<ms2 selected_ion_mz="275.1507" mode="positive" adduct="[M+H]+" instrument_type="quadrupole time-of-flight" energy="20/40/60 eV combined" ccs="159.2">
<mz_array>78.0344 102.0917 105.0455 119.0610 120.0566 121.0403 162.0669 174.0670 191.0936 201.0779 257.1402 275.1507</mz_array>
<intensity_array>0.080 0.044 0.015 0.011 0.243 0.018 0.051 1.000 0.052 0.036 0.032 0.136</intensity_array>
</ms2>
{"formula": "C14H18N4O2", "smiles": "CC(C)(C)C(=O)NCCc1nc(-c2ccccn2)no1"}
